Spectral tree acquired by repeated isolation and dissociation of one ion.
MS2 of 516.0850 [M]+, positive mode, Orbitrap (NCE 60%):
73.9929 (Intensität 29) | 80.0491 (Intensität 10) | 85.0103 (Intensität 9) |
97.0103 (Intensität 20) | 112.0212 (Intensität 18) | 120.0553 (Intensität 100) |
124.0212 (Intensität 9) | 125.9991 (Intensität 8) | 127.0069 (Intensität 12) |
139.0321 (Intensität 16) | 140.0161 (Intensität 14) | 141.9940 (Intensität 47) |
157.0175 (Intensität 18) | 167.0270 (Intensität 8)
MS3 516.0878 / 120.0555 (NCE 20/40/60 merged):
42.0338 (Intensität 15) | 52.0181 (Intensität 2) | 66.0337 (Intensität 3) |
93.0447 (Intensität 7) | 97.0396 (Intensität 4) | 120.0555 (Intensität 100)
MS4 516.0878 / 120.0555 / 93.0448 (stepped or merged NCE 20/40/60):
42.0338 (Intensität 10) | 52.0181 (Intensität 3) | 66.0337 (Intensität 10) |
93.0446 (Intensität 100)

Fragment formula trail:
C19H18N9O5S2+, minus C13H12N6O5S2 gives C6H6N3+, minus CHN gives C5H5N2+
Give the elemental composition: C19H18N9O5S2+
Canonical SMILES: O=C(NC1C(=O)N2C(C(=O)O)=C(C[n+]3ccn4ncccc43)CSC12)C(=NOC)c1nsc(N)n1
Compound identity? Cefozopran
